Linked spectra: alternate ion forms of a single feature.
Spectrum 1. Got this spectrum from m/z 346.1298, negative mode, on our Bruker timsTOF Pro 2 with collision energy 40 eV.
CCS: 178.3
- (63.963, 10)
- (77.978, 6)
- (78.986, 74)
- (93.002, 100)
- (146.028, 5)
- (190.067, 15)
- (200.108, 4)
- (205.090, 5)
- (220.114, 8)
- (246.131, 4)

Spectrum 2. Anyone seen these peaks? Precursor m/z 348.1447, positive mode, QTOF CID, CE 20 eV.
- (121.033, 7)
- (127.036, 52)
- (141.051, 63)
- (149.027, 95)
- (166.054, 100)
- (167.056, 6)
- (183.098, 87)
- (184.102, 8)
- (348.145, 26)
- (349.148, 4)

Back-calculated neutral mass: 347.1371 from 346.1298 as [M-H]-, 347.1374 from 348.1447 as [M+H]+.
{"formula": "C16H23F2NO3S", "fragments": "from the [M+H]+ precursor, 183.098 C11H13F2+; 166.054 C5H12NO3S+; 149.027 C5H9O3S+; 127.036 C7H5F2+; 121.033 C4H9O2S+", "smiles": "CC(C)(C)C(NC(=O)CCCS(C)(=O)=O)c1ccc(F)cc1F"}
